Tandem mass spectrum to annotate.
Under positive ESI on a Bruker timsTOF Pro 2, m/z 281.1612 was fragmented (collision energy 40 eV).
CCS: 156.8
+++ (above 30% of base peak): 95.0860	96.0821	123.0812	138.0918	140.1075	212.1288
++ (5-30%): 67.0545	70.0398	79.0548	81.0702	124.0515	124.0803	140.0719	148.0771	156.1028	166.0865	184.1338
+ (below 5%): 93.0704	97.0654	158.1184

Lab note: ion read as [M+H]+, so M = 281.1612 - 1.0073 = 280.1539 Da.
The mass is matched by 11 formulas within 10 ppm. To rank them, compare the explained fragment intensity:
C13H20N4O3 +1.4 ppm, 99%
C11H22F2N4S +2.1 ppm, 85%
C8H21ClN8O +4.4 ppm, 78%
C11H17FN8 -7.5 ppm, 75%
C10H21FN4O4 -2.7 ppm, 50%
m/z 166.0865 unexplained by C11H22F2N4S; explained by C13H20N4O3 as C9H12NO2+.
Taking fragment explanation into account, C13H20N4O3 ranks highest (+1.4 ppm; RDBE 6).
Proposed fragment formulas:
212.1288 C11H18NO3+, loss of C2H3N3
140.1075 C8H14NO+, loss of C5H7N3O2
138.0918 C8H12NO+, loss of C5H9N3O2
96.0821 C6H10N+, loss of C7H11N3O3
95.0860 C7H11+, loss of C6H10N4O3
Explained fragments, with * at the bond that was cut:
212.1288 *CCC(=O)N1CCCC(CCC(=O)O)C1
96.0821 *CC1CCCN(*)C1
Identified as O=C(O)CCC1CCCN(C(=O)CCn2cncn2)C1 (molecular formula C13H20N4O3).
